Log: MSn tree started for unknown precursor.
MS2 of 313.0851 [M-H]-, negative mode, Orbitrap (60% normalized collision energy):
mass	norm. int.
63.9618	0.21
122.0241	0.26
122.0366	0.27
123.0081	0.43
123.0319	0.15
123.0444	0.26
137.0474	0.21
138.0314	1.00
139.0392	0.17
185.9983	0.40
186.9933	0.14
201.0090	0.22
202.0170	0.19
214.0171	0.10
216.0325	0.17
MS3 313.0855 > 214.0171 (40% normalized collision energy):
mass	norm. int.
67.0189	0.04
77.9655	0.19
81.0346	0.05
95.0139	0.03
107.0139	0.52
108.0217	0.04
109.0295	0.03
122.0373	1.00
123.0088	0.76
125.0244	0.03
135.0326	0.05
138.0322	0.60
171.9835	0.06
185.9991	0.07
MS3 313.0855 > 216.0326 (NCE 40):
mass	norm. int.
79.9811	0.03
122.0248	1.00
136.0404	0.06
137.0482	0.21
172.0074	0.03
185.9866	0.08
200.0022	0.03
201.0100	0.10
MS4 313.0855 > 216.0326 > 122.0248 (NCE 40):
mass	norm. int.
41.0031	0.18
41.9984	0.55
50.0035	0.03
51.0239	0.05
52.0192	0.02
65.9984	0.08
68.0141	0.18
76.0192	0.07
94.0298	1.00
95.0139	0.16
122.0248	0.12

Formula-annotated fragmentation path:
C13H17N2O5S- -(C5H9NO)-> C8H8NO4S-
C13H17N2O5S- -(C5H7NO)-> C8H10NO4S-
Q: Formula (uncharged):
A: C13H18N2O5S
Q: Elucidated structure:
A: COc1ccc(S(=O)(=O)NCC(=O)NC2CC2)cc1OC
Q: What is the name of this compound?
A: N-cyclopropyl-2-{[(3,4-dimethoxyphenyl)sulfonyl]amino}acetamide
